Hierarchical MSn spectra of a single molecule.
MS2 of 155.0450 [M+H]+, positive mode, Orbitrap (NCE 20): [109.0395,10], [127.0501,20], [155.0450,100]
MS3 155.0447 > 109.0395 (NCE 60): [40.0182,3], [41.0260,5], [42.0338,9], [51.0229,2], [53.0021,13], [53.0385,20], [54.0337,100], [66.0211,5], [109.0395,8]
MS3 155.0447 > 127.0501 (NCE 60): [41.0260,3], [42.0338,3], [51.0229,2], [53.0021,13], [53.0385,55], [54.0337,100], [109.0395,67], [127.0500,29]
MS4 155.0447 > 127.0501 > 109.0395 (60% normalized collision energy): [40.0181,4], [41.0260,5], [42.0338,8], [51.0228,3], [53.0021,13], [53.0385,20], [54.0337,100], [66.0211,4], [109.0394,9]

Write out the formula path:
C6H7N2O3+ -(CH2O2)-> C5H5N2O+
C6H7N2O3+ -(CO)-> C5H7N2O2+ -(H2O)-> C5H5N2O+
{"formula": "C6H6N2O3", "smiles": "Cc1cc(=O)c(C(=O)O)n[nH]1"}
